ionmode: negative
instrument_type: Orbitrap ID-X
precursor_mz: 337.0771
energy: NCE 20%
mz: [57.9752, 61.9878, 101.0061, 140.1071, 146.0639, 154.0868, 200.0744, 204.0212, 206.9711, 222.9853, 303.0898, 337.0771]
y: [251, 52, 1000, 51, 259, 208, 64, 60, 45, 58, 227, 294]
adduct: [M-H]-
neutral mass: 338.0856
formula: C16H19ClN2O2S
fragments: 146.0639 C6H12NOS-, 57.9752 CNS-
smiles: C(C)(C)(C)NC(=O)CSCc1cc(-c2ccc(Cl)cc2)no1
